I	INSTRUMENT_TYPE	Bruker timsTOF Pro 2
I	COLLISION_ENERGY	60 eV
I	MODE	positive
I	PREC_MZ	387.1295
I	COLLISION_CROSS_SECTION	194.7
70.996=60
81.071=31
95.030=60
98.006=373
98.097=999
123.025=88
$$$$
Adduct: [M+H]+
Formula: C19H19FN4O2S
Smiles: O=C(Cc1cscn1)N1CCCCCC1c1noc(-c2ccc(F)cc2)n1
